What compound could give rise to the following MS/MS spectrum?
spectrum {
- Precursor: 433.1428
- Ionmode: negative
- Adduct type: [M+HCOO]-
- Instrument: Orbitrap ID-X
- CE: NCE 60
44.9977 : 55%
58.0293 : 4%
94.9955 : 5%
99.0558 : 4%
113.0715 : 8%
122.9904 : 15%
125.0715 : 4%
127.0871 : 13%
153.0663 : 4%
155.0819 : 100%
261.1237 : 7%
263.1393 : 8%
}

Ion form [M+HCOO]-; neutral M computed as 433.1428 - 44.9982 = 388.1446.
Formula: C20H24N2O4S, -2.8 ppm, RDBE 10 (one of 66 candidates at 5 ppm).
Interpreting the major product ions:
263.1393 C14H19N2O3-, loss of C7H6O3S
261.1237 C14H17N2O3-, loss of C7H8O3S
155.0819 C7H11N2O2-, loss of C14H14O4S
127.0871 C6H11N2O-, loss of C15H14O5S
125.0715 C6H9N2O-, loss of C15H16O5S
122.9904 C6H3OS-, loss of C15H22N2O5
113.0715 C5H9N2O-, loss of C16H16O5S
94.9955 C5H3S-, loss of C16H22N2O6
58.0293 C2H4NO-, loss of C19H21NO5S
Structure: COc1ccc(C(O)CNC(=O)C2CCCN2C(=O)Cc2cccs2)cc1 (C20H24N2O4S).
Positional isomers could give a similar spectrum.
